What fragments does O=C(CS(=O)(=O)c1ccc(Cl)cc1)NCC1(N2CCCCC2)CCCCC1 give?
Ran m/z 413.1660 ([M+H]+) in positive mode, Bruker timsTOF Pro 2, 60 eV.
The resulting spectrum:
86.097	100
93.070	7
95.086	56
111.000	18
139.006	2
174.962	16
Collision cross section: 192.3
